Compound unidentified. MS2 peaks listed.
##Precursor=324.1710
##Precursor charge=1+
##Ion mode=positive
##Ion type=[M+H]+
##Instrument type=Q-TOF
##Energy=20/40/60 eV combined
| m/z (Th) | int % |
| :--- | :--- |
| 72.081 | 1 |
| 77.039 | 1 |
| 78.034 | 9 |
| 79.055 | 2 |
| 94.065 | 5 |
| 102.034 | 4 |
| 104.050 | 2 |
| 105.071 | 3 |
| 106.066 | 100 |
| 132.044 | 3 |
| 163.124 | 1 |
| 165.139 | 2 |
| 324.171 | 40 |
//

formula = C19H21N3O2
smiles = CCCN(CCc1ccccn1)C(=O)COc1ccc(C#N)cc1
